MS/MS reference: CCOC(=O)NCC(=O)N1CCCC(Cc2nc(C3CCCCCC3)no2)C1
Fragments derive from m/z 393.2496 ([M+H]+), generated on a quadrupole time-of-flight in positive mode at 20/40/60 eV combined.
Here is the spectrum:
393.251 ... 100%
126.092 ... 86%
139.124 ... 84%
264.208 ... 50%
347.209 ... 21%
102.055 ... 16%
209.092 ... 6%
108.081 ... 6%
83.049 ... 4%
109.065 ... 4%
80.050 ... 3%
81.070 ... 3%
130.050 ... 3%
122.097 ... 2%
97.102 ... 2%
95.086 ... 2%
Ion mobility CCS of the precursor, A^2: 192.1
